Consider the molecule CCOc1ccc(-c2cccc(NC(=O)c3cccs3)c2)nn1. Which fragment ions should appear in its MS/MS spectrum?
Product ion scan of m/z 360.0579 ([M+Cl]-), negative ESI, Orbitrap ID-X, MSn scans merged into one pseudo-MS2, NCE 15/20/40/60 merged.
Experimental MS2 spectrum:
{"ions": [[41.998, 46, "CNO-"], [56.980, 35], [82.996, 1000, "C4H3S-"], [212.046, 75, "C11H6N3O2-"], [324.080, 447, "C17H14N3O2S-"]]}
